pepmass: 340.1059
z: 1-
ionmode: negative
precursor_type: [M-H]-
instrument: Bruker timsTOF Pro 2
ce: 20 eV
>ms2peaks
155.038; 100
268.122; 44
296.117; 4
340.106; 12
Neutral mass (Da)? 341.1142
Possible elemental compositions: C15H20ClN3O4 (-3.1 ppm), C15H26Cl2FNS (-4.5 ppm), C12H19F3N3O3P (+4.6 ppm), C14H14F3N5O2 (+9.4 ppm); 60 CHNOPSFCl formulas within 10 ppm
Formula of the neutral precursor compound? C15H20ClN3O4
What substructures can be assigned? carboxylic acid, amide, pyrimidine, aryl chloride
Proposed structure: CC(C)c1ncc(Cl)c(C(=O)N(CC(=O)O)C2CCOCC2)n1
